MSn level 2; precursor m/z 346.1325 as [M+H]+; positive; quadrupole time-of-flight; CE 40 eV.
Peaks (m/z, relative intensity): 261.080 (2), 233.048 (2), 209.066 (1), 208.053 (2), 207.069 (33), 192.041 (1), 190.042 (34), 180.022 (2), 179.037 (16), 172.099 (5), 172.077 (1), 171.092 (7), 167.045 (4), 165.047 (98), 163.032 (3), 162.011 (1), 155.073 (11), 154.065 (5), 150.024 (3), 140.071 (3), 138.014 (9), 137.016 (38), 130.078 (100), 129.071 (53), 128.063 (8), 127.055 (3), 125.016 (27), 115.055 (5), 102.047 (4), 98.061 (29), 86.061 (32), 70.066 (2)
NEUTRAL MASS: 345.1244
PRECURSOR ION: C18H21ClN3O2+
FRAGMENTS: 165.047 C10H10Cl+, 130.078 C10H10+, 129.071 C10H9+
DIAGNOSTIC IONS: 125.016 = chlorobenzyl
FORMULA: C18H20ClN3O2
RDBE: 10
GROUPS: lactam, benzene ring, aryl chloride
SMILES: O=C1CCCN1CCc1nc(C2(c3cccc(Cl)c3)CCC2)no1
